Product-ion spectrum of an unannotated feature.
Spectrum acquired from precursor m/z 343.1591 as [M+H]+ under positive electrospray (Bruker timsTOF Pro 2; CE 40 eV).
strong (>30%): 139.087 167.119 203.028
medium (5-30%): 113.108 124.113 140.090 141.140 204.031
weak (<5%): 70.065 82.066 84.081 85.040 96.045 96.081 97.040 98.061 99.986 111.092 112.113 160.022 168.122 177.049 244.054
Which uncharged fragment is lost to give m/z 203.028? C8H16N2
Elemental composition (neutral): C18H22N4OS
Q: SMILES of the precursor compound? O=C(Nc1cc(-c2ccccc2)ns1)N1CCC(N2CCCC2)C1
What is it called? N-(3-phenyl-1,2-thiazol-5-yl)-[1,3'-bipyrrolidine]-1'-carboxamide
